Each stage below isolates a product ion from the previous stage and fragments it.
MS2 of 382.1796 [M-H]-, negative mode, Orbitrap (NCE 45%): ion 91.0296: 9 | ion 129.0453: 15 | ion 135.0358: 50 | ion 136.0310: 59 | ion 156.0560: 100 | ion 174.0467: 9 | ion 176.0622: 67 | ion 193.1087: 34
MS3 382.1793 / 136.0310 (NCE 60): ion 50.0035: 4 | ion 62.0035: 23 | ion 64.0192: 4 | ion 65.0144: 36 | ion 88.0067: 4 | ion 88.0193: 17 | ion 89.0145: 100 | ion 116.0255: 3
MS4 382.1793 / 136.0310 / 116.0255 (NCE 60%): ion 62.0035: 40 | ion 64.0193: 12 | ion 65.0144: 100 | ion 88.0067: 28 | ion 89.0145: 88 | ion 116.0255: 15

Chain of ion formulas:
C19H21FN7O-, minus C13H18N4O gives C6H3FN3-, minus FH gives C6H2N3-
Composition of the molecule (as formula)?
C19H22FN7O
Identify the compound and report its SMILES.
Cc1nc(C(=O)N(C)C)nc(N2CCC(Nc3ncc(C#N)cc3F)C2)c1C
